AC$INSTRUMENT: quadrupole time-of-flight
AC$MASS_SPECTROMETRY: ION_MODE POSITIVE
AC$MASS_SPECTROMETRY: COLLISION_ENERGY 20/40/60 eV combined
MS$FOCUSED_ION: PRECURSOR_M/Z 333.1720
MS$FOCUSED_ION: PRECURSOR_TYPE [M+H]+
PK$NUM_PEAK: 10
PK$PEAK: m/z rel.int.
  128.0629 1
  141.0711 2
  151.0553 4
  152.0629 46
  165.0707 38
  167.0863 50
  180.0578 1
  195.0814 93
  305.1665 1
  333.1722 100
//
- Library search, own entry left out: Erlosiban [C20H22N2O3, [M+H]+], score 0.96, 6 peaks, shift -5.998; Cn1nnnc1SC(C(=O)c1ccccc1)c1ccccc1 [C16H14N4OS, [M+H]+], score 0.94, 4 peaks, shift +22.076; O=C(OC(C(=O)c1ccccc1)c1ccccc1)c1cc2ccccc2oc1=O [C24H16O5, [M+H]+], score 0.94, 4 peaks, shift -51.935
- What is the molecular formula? C20H20N4O
- Can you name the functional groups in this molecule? amide; benzene ring
- Report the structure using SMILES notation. c1cccc(-c2ccccc2C)c1C(=O)N1CCCn2nncc2C1
